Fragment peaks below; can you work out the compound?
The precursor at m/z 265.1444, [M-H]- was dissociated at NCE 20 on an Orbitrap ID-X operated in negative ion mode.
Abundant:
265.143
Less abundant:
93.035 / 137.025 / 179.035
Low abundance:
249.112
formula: C15H22O4
name: S-Sydonic acid
smiles: CC(C)CCCC(C)(O)c1ccc(C(=O)O)cc1O
